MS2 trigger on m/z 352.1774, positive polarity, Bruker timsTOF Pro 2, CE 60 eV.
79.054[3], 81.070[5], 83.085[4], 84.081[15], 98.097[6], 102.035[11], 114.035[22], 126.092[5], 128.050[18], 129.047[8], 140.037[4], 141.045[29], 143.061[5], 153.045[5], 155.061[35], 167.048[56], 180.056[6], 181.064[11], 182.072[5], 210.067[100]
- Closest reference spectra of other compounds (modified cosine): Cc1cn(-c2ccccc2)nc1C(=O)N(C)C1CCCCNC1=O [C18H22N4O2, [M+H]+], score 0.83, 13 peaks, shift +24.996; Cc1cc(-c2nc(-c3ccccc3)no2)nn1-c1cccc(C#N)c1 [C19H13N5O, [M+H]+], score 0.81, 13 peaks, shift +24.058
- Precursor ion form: [M+H]+
- Formulas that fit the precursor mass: C19H21N5O2 (+1.7 ppm), C8H24ClF2N9O2 (-2.4 ppm), C18H26ClN3O2 (-3.5 ppm), C15H27ClFN3O3 (-6.8 ppm); 41 CHNOPSFCl formulas within 10 ppm
- What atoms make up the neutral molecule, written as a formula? C19H21N5O2
- Ion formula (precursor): C19H22N5O2+
- List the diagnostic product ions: 84.081 = tetrahydropyridinium (piperidine type)
- Anyone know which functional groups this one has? amide; lactam; nitrile; benzene ring; pyrazole
- SMILES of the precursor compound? Cc1cc(C(=O)NC2CCC(=O)NC2(C)C)nn1-c1cccc(C#N)c1
